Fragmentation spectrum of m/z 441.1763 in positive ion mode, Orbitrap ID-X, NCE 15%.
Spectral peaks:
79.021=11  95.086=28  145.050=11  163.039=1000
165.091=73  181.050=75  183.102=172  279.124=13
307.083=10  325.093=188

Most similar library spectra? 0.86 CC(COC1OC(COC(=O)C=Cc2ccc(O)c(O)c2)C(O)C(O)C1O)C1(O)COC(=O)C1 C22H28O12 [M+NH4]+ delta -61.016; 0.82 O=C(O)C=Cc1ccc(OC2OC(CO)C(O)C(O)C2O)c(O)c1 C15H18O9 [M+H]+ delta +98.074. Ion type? [M+H]+. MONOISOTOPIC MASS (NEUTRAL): 440.1682. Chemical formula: C21H28O10. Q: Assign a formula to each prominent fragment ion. 325.093 C15H17O8+; 183.102 C10H15O3+; 181.050 C9H9O4+; 165.091 C10H13O2+; 163.039 C9H7O3+. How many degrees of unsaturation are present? 8.
